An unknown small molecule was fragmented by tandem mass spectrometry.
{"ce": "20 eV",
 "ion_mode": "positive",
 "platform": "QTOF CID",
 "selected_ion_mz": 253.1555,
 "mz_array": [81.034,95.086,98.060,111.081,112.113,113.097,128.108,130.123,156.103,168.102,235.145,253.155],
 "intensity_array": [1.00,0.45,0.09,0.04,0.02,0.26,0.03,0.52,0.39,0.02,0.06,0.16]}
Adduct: [M+H]+
Formula: C13H20N2O3
Smiles: O1CCC(CNC(=O)NCc2ccco2)CC1C
